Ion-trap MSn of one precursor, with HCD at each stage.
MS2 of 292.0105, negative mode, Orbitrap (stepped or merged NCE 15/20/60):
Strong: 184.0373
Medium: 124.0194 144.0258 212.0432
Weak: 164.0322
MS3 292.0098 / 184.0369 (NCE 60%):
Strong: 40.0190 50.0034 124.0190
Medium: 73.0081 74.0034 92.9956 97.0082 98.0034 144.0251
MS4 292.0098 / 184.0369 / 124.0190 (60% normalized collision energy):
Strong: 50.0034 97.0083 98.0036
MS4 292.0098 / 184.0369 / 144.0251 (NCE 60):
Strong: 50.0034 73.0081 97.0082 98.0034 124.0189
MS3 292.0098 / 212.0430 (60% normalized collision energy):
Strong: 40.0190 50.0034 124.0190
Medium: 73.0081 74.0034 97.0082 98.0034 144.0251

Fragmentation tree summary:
C10H6ClF3N3O2-, minus CHClO2 gives C9H5F3N3-
ADDUCT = [M+Cl]-
FORMULA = C10H6F3N3O2
SMILES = O=C(O)c1cn(-c2cccc(C(F)(F)F)c2)nn1
